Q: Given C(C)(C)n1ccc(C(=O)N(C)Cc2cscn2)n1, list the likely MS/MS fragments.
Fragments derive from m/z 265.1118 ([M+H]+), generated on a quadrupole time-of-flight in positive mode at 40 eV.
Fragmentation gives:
mz 70.9958 height 0.02
mz 95.0250 height 1.00
mz 98.0068 height 0.16
mz 109.0115 height 0.03
mz 137.0718 height 0.32
mz 192.0236 height 0.20
Collision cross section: 159.3
